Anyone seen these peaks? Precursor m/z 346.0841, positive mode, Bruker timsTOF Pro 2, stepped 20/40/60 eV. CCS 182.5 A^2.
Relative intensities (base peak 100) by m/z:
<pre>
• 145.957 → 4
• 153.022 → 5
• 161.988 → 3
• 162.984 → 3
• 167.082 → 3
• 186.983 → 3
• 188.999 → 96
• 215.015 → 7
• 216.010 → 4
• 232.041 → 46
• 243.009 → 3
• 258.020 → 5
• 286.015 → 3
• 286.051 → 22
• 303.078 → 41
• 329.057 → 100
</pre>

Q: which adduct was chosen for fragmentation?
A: [M+H]+
Q: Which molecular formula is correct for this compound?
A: C13H17Cl2N5O2
Q: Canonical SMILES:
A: C1CN(C(=O)CCNC(N)=O)CCN1c1ncc(Cl)cc1Cl
Q: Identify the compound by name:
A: {3-[4-(3,5-dichloropyridin-2-yl)piperazin-1-yl]-3-oxopropyl}urea
